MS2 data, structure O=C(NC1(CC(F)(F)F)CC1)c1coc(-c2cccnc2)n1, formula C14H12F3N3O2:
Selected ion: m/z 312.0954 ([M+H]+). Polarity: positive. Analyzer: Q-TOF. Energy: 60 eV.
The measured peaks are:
172.051		37
146.047		32
135.055		131
134.047		42
133.040		46
119.060		36
118.053		69
117.045		135
108.045		68
107.061		85
105.045		179
92.050		39
90.034		40
79.042		1000
78.034		128
